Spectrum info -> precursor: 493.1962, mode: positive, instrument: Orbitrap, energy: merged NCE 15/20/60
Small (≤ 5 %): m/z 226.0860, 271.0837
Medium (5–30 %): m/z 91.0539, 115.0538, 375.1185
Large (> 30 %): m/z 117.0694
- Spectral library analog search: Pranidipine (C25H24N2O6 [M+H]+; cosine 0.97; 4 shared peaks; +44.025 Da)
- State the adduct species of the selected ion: [M+H]+
- Molecular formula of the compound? C27H28N2O7
- Structurally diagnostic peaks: 91.0539 = benzyl/tropylium
- Which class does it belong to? Organoheterocyclic compounds > Pyridines and derivatives > Hydropyridines
- What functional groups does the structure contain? ester; methoxy; nitro; benzene ring
- Identify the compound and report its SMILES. COCCOC(=O)C1=C(C)NC(C)=C(C(=O)OCC=Cc2ccccc2)C1c1cccc([N+](=O)[O-])c1
- Name: cilnidipine
